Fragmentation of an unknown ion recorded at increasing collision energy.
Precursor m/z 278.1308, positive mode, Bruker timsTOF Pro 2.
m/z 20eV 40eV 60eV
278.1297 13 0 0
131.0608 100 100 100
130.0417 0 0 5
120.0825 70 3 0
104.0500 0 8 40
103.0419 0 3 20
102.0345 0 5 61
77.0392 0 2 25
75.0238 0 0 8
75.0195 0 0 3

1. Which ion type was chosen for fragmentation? [M+H]+
2. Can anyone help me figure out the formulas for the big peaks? 131.0608 C8H7N2+, 120.0825 C5H11FNO+, 104.0500 C7H6N+, 103.0419 C7H5N+, 102.0345 C4H5FNO+, 77.0392 C3H6FO+
3. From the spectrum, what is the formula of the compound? C14H16FN3O2
4. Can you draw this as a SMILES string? C(#N)c1ccc(NCC(=O)N2CC(OCCF)C2)cc1
